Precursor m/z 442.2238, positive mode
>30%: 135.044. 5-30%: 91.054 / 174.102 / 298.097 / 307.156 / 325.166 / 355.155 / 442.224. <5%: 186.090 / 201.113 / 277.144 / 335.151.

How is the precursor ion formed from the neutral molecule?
[M+H]+
Formulas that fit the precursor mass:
C26H27N5O2 (+0.1 ppm), C16H36N5O5PS (-2.2 ppm), C16H33F5N3O3P (-3.3 ppm); 52 CHNOPSFCl formulas within 5 ppm
What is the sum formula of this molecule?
C26H27N5O2
Diagnostic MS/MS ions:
135.044 = methylenedioxybenzyl or methoxybenzoyl, 91.054 = benzyl/tropylium
Class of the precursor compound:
Organoheterocyclic compounds > Piperidines
Which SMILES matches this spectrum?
C12(CCCN(C(=O)c3ccccc3OC)C1)Nc1cccnc1N=C2NCc1ccccc1
Which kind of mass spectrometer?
Orbitrap ID-X
CE:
NCE 45
